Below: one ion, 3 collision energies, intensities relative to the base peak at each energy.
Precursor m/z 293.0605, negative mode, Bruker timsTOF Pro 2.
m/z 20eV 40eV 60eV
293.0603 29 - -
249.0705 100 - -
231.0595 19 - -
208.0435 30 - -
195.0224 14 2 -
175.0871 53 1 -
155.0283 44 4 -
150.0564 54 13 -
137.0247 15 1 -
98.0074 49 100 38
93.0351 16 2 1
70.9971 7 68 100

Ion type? [M-H]-
Which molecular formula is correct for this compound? C13H14N2O4S
Putative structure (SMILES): c1(C(=O)N(C)Cc2cc(C(=O)O)c(C)o2)scnc1C
